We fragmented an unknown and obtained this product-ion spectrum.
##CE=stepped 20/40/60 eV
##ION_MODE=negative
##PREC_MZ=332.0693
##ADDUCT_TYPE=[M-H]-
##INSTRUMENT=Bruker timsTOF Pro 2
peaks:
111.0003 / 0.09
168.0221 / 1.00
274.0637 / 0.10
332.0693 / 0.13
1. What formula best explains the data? C17H16ClNO4
2. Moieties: carboxylic acid, amide, benzene ring, aryl chloride
3. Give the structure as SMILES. CN(Cc1ccc(OCC(=O)O)cc1)C(=O)c1ccccc1Cl
